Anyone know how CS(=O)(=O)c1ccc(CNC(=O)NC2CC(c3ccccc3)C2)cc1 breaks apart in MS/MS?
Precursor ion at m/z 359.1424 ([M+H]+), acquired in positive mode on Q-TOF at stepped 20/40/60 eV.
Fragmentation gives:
91.0548  100 = C7H7+ / 105.0703  16 = C8H9+ / 107.0498  23 / 115.0548  12 = C9H7+ / 116.0626  24 = C9H8+ / 129.0707  18 = C10H9+ / 131.0862  99 = C10H11+ / 359.1426  85 = C19H23N2O3S+
CCS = 191.4
